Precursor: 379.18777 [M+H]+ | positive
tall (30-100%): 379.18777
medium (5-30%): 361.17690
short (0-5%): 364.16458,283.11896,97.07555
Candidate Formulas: C20H22N6O2 (+0.2 ppm), C19H26F4O3 (-3.5 ppm), C15H22F4N6O (+3.6 ppm), C19H26N2O6 (+3.7 ppm); 40 CHNOPSFCl formulas within 5 ppm
Formula: C20H22N6O2
Fragments: 364.16458 C19H20N6O2+; 361.17690 C20H21N6O+; 283.11896 C15H15N4O2+
Smiles: CCn1nccc1C(=O)Nc1cc(-c2cc3c(OC)cccc3n2CC)[nH]n1
Name: 1-ethyl-N-[3-(1-ethyl-4-methoxy-1H-indol-2-yl)-1H-pyrazol-5-yl]-1H-pyrazole-5-carboxamide
Instrument: Orbitrap ID-X
Collision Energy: 20% (normalized)
